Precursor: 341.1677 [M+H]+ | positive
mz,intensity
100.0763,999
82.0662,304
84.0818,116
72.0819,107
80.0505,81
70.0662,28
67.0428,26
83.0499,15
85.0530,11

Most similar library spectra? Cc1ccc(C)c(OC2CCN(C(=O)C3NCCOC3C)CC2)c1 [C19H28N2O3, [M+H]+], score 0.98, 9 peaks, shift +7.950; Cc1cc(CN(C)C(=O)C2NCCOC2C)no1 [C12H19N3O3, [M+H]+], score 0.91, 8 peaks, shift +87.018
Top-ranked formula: C17H22F2N2O3
Composition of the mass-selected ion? C17H23F2N2O3+
Fragment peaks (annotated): 100.0763 C5H10NO+; 84.0818 C5H10N+; 82.0662 C5H8N+
Characteristic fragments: 84.0818 = tetrahydropyridinium (piperidine type)
Anyone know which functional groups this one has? amide; secondary amine; benzene ring; piperidine; morpholine; aryl fluoride
Give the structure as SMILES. CC1OCCNC1C(=O)N1CCC(Oc2ccc(F)cc2F)CC1
Known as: (2R,3S)-3-[4-(2,4-difluorophenoxy)piperidine-1-carbonyl]-2-methylmorpholine
Instrument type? Bruker timsTOF Pro 2
Collision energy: 60 eV
CCS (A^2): 173.2
